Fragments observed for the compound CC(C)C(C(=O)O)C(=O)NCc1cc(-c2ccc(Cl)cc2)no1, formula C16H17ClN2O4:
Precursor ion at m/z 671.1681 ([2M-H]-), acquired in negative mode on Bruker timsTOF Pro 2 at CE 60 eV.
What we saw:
Mass,relative abundance (%),annotation
100.076,100,C5H10NO-
230.074,22,
138.092,8,
154.086,8,
207.032,7,C10H8ClN2O-
136.077,6,
176.027,5,C10H7ClN-
256.054,3,
